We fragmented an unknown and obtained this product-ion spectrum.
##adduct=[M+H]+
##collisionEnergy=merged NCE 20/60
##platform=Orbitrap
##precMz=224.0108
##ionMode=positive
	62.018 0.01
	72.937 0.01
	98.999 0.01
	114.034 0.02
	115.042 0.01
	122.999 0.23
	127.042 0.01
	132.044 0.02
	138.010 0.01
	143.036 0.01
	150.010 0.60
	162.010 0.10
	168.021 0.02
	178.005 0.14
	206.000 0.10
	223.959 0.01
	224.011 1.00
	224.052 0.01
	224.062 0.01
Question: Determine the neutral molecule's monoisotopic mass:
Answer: 223.0036
Question: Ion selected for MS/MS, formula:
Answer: C10H7ClNO3+
Question: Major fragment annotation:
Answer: 206.000 C10H5ClNO2+; 178.005 C9H5ClNO+; 162.010 C9H5ClN+; 150.010 C8H5ClN+
Question: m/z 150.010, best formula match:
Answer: C8H5ClN+
Question: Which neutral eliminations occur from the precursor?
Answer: H2O (water) to 206.000; CH2O2 (formic acid (or H2O + CO)) to 178.005
Question: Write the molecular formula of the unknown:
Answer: C10H6ClNO3
Question: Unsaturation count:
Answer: 8
Question: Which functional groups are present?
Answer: carboxylic acid; benzene ring; pyridine; aryl chloride
Question: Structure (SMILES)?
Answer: O=C(O)c1c[nH]c2ccc(Cl)cc2c1=O
